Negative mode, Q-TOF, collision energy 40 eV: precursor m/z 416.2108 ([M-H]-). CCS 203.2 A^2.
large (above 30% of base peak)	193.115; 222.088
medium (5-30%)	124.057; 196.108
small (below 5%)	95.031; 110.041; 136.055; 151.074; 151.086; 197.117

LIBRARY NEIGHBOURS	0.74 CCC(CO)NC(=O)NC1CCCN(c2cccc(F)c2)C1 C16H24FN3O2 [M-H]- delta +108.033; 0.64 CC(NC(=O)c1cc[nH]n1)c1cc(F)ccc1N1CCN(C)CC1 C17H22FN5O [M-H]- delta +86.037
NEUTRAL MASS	417.2176
FORMULA	C21H28FN5O3
SMILES	CC1CN(c2cccc(F)c2)CCN1C(=O)NCC1CCCC12NC(=O)N(C)C2=O
